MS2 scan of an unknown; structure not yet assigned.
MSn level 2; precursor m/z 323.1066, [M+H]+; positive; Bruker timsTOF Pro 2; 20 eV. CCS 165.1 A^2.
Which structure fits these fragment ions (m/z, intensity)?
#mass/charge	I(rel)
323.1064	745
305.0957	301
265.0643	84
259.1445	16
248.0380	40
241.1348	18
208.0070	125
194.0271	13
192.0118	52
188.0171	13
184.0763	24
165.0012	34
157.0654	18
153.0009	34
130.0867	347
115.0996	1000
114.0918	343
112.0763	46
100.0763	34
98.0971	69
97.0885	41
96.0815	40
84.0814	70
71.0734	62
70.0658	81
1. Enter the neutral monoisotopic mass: 322.0987
2. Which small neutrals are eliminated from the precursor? H2O (water) to 305.0957
3. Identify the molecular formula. C15H18N2O4S
4. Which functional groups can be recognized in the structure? sulfonamide, benzene ring, morpholine
5. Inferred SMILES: CC1CN(S(=O)(=O)c2ccccc2-c2ccno2)CC(C)O1
